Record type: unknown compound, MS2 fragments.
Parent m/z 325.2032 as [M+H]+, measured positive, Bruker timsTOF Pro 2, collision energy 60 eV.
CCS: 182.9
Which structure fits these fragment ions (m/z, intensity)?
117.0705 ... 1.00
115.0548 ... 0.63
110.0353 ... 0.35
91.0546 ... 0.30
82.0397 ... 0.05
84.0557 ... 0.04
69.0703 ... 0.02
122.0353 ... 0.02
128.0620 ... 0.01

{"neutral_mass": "324.1950", "precursor_ion": "C19H25N4O+", "fragments": "117.0705 C9H9+; 115.0548 C9H7+; 110.0353 C4H4N3O+; 91.0546 C7H7+; 84.0557 C3H6N3+; 82.0397 C3H4N3+", "diagnostic_ions": "91.0546 = benzyl/tropylium", "formula": "C19H24N4O", "rdbe": "10", "groups": "urea; benzene ring; pyrazole", "smiles": "CC(C1CC1)n1cc(NC(=O)N(C)C2Cc3ccccc3C2)cn1", "name": "3-[1-(1-cyclopropylethyl)-1H-pyrazol-4-yl]-1-(2,3-dihydro-1H-inden-2-yl)-1-methylurea"}
